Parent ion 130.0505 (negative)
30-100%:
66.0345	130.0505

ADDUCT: [M-H]-
NEUTRAL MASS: 131.0582
CANDIDATE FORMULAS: C5H9NO3 (-3.6 ppm)
FORMULA: C5H9NO3
CLASS: Organic acids and derivatives > Carboxylic acids and derivatives > Amino acids, peptides, and analogues
NP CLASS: Amino acids and Peptides > Small peptides
GROUPS: carboxylic acid; alcohol; secondary amine; pyrrolidine
NAME: L-Hydroxyproline
SMILES: O=C(O)C1CC(O)CN1
INSTRUMENT: Orbitrap ID-X
COLLISION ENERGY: NCE 45%
